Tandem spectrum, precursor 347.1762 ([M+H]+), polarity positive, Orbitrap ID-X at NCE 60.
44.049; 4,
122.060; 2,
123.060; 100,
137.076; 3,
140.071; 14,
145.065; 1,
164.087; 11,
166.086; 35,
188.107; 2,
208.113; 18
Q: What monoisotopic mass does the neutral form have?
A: 346.1693
Q: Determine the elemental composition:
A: C19H23FN2O3
Q: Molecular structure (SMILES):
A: COc1cc(C)n(CCNC(=O)CCc2ccc(F)c(C)c2)c(=O)c1
